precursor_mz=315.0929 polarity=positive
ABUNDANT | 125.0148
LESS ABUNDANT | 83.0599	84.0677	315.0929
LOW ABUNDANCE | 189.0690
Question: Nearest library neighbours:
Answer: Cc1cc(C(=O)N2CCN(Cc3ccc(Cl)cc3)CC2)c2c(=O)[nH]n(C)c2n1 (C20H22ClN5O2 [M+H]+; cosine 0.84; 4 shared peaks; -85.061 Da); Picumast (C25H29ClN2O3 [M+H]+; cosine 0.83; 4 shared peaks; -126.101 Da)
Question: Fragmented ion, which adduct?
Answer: [M+H]+
Question: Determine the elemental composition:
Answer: C14H19ClN2O2S
Question: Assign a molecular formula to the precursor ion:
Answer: C14H20ClN2O2S+
Question: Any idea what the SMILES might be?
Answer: Clc1ccc(CN2CCN(S(=O)(=O)C3CC3)CC2)cc1
Question: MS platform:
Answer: Orbitrap ID-X
Question: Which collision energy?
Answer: 30% (normalized)
